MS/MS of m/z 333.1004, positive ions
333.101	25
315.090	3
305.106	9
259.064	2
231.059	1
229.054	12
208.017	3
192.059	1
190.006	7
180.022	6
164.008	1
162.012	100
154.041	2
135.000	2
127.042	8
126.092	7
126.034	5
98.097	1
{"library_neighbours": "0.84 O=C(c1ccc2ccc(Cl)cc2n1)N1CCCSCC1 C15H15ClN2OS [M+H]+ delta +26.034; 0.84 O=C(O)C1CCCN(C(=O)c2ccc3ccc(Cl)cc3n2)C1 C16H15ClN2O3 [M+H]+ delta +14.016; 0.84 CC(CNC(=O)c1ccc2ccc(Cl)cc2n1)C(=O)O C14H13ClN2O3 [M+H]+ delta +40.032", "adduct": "[M+H]+", "formula": "C17H17ClN2O3", "smiles": "CC(CN(C(=O)c1ccc2ccc(Cl)cc2n1)C1CC1)C(=O)O", "instrument": "Bruker timsTOF Pro 2", "collision_energy": "20/40/60 eV combined", "ccs": "173.5"}
